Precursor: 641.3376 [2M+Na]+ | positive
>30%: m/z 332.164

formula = C17H24FNO3
instrument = Bruker timsTOF Pro 2
collision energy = 20 eV
ccs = 263.7
